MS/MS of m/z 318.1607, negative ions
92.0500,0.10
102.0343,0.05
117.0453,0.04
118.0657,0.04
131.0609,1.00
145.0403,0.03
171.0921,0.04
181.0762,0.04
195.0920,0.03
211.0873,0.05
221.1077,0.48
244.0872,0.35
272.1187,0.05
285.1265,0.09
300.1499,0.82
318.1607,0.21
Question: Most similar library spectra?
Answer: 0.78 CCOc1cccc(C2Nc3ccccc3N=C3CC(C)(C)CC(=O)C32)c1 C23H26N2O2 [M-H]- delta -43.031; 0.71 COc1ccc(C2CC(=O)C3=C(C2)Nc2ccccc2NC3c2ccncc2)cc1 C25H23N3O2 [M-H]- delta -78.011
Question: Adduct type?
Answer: [M-H]-
Question: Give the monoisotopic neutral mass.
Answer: 319.1685
Question: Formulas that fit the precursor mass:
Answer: C20H21N3O (-1.5 ppm), C12H23ClFN7 (-2.4 ppm), C15H21F4N3 (+2.6 ppm); 9 CHNOPSFCl formulas within 5 ppm
Question: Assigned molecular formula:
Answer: C20H21N3O
Question: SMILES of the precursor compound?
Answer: n1ccccc1C1Nc2ccccc2NC2=C1C(=O)CC(C)(C)C2
Question: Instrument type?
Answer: Orbitrap ID-X
Question: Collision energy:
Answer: NCE 45
